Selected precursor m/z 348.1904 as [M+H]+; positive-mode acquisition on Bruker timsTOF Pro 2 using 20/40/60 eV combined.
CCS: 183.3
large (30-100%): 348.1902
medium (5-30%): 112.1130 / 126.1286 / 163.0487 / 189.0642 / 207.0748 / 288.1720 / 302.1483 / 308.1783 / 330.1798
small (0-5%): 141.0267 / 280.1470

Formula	C16H24F3N3O2
Groups	amide; alcohol; piperidine; pyrazole; trifluoromethyl
Smiles	CC1CC(C)CN(C(=O)Cn2cc(CCCO)c(C(F)(F)F)n2)C1
